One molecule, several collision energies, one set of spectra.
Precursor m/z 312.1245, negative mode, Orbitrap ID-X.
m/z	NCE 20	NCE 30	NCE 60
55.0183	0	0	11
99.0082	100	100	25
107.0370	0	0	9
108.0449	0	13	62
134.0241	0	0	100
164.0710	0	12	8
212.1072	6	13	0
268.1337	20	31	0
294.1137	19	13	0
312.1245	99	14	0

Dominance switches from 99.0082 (C4H3O3-) to 134.0241 (C7H4NO2-) across the collision energy range.
ADDUCT	[M-H]-
FRAGMENTS	294.1137 C18H16NO3-, 268.1337 C17H18NO2-, 212.1072 C14H14NO-, 164.0710 C9H10NO2-, 134.0241 C7H4NO2-, 108.0449 C6H6NO-, 99.0082 C4H3O3-, 55.0183 C3H3O-
FORMULA	C18H19NO4
SMILES	COc1cccc(NC(=O)C2C(C(=O)O)C3C=CC2C32CC2)c1
